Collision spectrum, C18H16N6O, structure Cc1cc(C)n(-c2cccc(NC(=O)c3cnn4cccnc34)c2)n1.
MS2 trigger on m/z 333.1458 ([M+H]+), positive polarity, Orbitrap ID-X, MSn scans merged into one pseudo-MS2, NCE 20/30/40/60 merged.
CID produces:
164.045	6
146.035	100	C7H4N3O+
136.051	4
118.040	10	C6H4N3+
109.040	9
108.056	5
97.040	7
91.029	7
82.029	4
81.045	6	C4H5N2+
64.018	19	C4H2N+
56.049	6
